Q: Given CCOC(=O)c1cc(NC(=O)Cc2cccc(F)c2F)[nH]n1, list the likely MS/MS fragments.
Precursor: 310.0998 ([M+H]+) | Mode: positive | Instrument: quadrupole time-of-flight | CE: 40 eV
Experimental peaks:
127.036 : 100 "C7H5F2+"; 246.048 : 44 "C12H6F2N3O+"; 110.036 : 19; 264.059 : 14 "C12H8F2N3O2+"; 190.047 : 3; 82.041 : 2
Collision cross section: 171.0
